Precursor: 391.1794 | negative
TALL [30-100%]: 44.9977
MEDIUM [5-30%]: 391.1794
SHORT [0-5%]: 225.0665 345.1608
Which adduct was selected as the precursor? [M+HCOO]-
Proposed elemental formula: C18H26N4OS
Enter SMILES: CC(C)(C)NC(=O)NCC1CCN(c2nc3ccccc3s2)CC1
Which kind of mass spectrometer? Orbitrap ID-X, MSn scans merged into one pseudo-MS2
Collision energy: stepped or merged NCE 15/20/40/60
